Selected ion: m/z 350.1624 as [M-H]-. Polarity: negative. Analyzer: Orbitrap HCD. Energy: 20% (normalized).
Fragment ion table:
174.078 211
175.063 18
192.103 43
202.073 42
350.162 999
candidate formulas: C11H23ClFN9O (-0.4 ppm), C19H21N5O2 (+0.4 ppm), C17H26N3O3P (-4.3 ppm), C18H26ClN3O2 (-4.8 ppm); 21 CHNOPSFCl formulas within 5 ppm
formula: C19H21N5O2
fragments: 202.073 C9H8N5O-, 192.103 C11H14NO2-, 174.078 C8H8N5-
smiles: CC(O)(CCc1ccccc1)C(=O)NCc1nc(-c2ccccn2)n[nH]1
